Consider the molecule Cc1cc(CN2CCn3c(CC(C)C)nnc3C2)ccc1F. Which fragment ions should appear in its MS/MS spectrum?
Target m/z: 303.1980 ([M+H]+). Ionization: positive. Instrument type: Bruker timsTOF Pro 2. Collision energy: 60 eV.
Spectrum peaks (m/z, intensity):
S (>30%): 123.0609 [C8H8F+]
M (5-30%): 77.0388 [C6H5+] 103.0545 [C8H7+] 152.1187 [C8H14N3+] 97.0451 [C6H6F+]
W (<5%): 179.1297 [C9H15N4+] 110.0712 [C5H8N3+] 109.0638 [C5H7N3+] 111.0791 [C5H9N3+] 102.0457 121.0452 [C8H6F+] 136.0868 [C7H10N3+] 122.0720 [C6H8N3+] 101.0391 [C8H5+] 95.0295 [C6H4F+] 108.0557 [C5H6N3+] 96.0559 [C4H6N3+]
Ion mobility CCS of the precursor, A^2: 178.0
